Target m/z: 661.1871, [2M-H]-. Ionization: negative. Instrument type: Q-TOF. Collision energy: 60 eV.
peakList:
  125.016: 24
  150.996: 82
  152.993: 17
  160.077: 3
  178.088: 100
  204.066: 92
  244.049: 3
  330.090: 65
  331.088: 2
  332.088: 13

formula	C18H18ClNO3
precursor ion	C36H35Cl2N2O6-
smiles	CC(Cc1ccc(NC(=O)Cc2ccc(Cl)cc2)cc1)C(=O)O
